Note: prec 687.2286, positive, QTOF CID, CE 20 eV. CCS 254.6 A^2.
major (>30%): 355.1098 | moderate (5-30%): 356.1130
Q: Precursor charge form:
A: [2M+Na]+
Q: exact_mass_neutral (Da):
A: 332.1195
Q: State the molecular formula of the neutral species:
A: C17H20N2O3S
